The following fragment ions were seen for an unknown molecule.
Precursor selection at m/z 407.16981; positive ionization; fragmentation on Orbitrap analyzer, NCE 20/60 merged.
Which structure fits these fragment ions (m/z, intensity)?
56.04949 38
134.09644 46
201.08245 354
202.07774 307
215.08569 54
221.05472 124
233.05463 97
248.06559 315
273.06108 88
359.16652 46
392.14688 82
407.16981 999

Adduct [M+H]+ -> M = 407.16981 - 1.0073 = 406.1625 Da
Elemental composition C23H23FN4S (-0.5 ppm, RDBE 14), picked from 73 formulas within 5 ppm.
MS2 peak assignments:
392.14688 C22H21FN4S+, loss of a methyl radical (CH3)
273.06108 C13H10FN4S+, loss of C10H14
134.09644 C9H12N+, loss of C14H12FN3S
Fragmentation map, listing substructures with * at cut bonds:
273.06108 *Nc1nc(-c2ccc(-n3cnc(C)c3)c(F)c2)cs1
Answer: C23H23FN4S, CCc1cc(Nc2nc(-c3ccc(-n4cnc(C)c4)c(F)c3)cs2)c(C)cc1C
